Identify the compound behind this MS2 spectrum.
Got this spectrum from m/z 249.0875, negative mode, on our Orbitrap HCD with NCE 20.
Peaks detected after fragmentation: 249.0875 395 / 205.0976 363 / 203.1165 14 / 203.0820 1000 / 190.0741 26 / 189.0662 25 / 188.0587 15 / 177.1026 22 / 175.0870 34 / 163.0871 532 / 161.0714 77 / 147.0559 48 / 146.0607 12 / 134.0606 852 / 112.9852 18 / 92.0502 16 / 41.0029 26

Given [M-H]-, one obtains M = 249.0875 + 1.0073 = 250.0948 Da.
Searched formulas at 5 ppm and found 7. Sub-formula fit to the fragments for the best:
C7H15ClN6O2 +1.1 ppm, 2%
C10H16F2N2OS -1.5 ppm, 47%
C12H14N2O4 -2.3 ppm, 99%
Peak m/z 203.0820 is consistent with C11H11N2O2-, a subformula of C12H14N2O4 but not of C10H16F2N2OS.
Best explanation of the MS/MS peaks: C12H14N2O4 (-2.3 ppm, RDBE 7).
Fragment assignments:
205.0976 C11H13N2O2-, loss of carbon dioxide (CO2)
203.0820 C11H11N2O2-, loss of formic acid (or H2O + CO) (CH2O2)
163.0871 C9H11N2O-, loss of C3H2O3
161.0714 C9H9N2O-, loss of C3H4O3
134.0606 C8H8NO-, loss of C4H5NO3
Structural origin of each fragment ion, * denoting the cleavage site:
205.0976 *CN(C)C(=O)c1ccc(NC(C)=O)cc1
203.0820 *CN(C)C(=O)c1ccc(NC(C)=O)cc1
163.0871 *CN(C)C(=O)c1ccc(N*)cc1
161.0714 *CN(C)C(=O)c1ccc(N*)cc1
All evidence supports C12H14N2O4 with the connectivity CC(=O)Nc1ccc(C(=O)N(C)CC(=O)O)cc1.
